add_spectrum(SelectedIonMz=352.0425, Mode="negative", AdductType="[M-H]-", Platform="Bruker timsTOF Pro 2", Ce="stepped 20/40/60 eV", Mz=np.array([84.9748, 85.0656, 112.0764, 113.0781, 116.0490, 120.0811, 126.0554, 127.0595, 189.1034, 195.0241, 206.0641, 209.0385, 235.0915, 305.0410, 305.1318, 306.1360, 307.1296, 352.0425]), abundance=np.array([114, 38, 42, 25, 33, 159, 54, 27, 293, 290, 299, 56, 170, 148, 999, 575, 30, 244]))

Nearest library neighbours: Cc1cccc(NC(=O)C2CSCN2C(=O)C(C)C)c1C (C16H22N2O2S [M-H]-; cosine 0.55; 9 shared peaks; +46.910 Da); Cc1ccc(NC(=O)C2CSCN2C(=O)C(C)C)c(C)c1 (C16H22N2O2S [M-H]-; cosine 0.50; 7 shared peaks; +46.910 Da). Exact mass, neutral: 353.0504. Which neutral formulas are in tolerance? C14H15N3O4S2 (-1.8 ppm), C16H16ClNO4S (+2.6 ppm), C20H10F3NS (+3.3 ppm), C14H13ClFN5OS (-4.4 ppm); 120 CHNOPSFCl formulas within 10 ppm. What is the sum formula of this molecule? C14H15N3O4S2. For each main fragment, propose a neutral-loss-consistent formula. 305.0410 C14H13N2O2S2-, 209.0385 C9H9N2O2S-, 195.0241 C8H7N2O2S-. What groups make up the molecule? aniline nitrogen, nitro, sulfonamide, benzene ring, thiophene. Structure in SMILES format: O=S(N)(=O)c1ccc2c(c1)CC(C)N2Cc1csc([N+](=O)[O-])c1. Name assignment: 2-methyl-1-[(5-nitrothiophen-3-yl)methyl]-2,3-dihydro-1H-indole-5-sulfonamide.
